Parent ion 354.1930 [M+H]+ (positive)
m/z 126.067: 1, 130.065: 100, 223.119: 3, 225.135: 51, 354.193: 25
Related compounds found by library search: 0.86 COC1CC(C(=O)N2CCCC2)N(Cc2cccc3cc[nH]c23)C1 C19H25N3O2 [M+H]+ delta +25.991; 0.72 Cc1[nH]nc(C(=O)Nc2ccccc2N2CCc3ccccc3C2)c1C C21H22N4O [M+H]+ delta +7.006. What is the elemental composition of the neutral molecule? C19H23N5O2. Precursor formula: C19H24N5O2+. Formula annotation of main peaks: 225.135 C10H17N4O2+; 223.119 C10H15N4O2+; 130.065 C9H8N+. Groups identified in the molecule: tertiary amine; benzene ring; indole; morpholine. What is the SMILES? Cn1ccnc(NCC2CN(Cc3cccc4cc[nH]c34)CCO2)c1=O. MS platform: Bruker timsTOF Pro 2. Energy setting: 20 eV. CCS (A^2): 181.4.
